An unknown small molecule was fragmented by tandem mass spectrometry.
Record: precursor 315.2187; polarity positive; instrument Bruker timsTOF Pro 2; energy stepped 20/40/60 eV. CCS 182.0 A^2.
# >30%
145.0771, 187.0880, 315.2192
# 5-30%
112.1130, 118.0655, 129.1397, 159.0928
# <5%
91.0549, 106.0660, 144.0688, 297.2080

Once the [M+H]+ adduct is accounted for, M = 315.2187 - 1.0073 = 314.2114 Da.
13 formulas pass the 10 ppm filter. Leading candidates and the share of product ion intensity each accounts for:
C10H28ClFN8 +1.5 ppm, 51%
C18H26N4O +2.4 ppm, 97%
C8H24F2N10O +3.7 ppm, 64%
best_formula=C18H26N4O ppm_error=+2.4 rdbe=8
Annotated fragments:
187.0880 C11H11N2O+, loss of C7H16N2
159.0928 C10H11N2+, loss of C8H16N2O
145.0771 C9H9N2+, loss of C9H18N2O
129.1397 C7H17N2+, loss of C11H10N2O
118.0655 C8H8N+, loss of C10H19N3O
112.1130 C7H14N+, loss of C11H13N3O
106.0660 C7H8N+, loss of C11H19N3O
Possible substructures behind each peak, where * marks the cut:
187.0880 *C(=O)CCc1nc2c(C)cccc2[nH]1
159.0928 *CCc1nc2c(C)cccc2[nH]1
145.0771 *Cc1nc2c(C)cccc2[nH]1
129.1397 *N1CCCC(C(C)N)C1
Identified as c1ccc(C)c2nc(CCC(=O)N3CCCC(C(C)N)C3)[nH]c12 (molecular formula C18H26N4O).
FYI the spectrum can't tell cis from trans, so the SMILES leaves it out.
